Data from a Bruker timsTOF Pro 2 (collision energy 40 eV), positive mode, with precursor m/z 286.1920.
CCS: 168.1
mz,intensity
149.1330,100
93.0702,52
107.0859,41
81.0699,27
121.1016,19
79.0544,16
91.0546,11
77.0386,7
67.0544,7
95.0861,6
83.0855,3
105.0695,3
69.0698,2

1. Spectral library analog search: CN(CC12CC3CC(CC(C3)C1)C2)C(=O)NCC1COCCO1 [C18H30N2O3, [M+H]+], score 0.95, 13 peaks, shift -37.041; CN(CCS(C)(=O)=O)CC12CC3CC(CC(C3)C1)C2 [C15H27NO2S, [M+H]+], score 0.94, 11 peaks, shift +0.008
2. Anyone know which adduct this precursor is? [M+H]+
3. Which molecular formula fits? C17H23N3O
4. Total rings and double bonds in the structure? 8
5. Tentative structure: CN(CC12CC3CC(CC(C3)C1)C2)C(=O)c1cnccn1
